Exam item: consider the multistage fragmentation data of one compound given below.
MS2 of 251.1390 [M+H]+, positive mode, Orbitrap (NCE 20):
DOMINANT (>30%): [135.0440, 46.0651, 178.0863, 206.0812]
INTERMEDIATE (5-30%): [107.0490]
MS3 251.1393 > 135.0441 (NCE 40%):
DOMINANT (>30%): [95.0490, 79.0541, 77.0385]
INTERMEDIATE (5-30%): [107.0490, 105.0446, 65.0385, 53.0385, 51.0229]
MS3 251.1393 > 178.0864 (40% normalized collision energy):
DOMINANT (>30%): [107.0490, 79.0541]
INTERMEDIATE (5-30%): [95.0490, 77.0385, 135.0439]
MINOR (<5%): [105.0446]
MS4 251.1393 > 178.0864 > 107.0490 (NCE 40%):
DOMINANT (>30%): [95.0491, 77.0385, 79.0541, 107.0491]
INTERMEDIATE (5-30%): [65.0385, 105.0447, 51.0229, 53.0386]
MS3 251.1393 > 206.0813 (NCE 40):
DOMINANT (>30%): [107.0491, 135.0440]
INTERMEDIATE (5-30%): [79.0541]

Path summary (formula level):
C13H19N2O3+ -(C5H12N2O)-> C8H7O2+
C13H19N2O3+ -(C3H7NO)-> C10H12NO2+ -(C3H5NO)-> C7H7O+
C13H19N2O3+ -(C2H7N)-> C11H12NO3+
{"formula": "C13H18N2O3", "smiles": "CC(NC(=O)c1ccoc1C1CC1)C(=O)N(C)C"}
